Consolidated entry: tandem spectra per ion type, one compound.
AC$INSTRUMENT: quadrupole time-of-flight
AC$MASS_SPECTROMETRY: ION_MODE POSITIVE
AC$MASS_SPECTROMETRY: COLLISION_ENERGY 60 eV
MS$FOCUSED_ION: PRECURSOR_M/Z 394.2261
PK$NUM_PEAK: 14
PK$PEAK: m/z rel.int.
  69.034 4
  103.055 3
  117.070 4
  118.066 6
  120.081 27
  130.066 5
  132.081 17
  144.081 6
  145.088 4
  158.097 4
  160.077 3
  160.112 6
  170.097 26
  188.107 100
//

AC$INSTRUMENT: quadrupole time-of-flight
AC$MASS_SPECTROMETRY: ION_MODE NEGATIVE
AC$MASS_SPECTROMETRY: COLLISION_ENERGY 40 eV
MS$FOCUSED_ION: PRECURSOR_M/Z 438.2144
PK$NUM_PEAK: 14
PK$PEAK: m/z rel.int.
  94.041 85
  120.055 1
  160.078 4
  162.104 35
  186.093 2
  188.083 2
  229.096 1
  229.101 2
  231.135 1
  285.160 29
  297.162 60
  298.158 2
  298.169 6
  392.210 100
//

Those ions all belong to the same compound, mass 393.2188 from 394.2261 as [M+H]+; 393.2162 from 438.2144 as [M+HCOO]-.
Question: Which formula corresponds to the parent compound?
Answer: C22H27N5O2
Question: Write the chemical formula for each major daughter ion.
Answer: from the [M+HCOO]- precursor, 392.210 C22H26N5O2-; 297.162 C18H21N2O2-; 285.160 C17H21N2O2-; 162.104 C9H12N3-; 94.041 C4H4N3-
Question: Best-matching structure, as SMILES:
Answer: CC(NC(=O)C1CCN(c2cnccn2)CC1)c1ccc(N2CCCC2=O)cc1
